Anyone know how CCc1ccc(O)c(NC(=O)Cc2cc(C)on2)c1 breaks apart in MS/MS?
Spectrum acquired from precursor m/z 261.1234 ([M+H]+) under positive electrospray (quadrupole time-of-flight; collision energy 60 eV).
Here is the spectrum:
BIG PEAKS [above 30% of base peak]: 77.0392, 91.0548, 103.0551, 115.0421, 120.0807, 145.0526 | MID-SIZE PEAKS [5-30%]: 93.0577, 93.0705
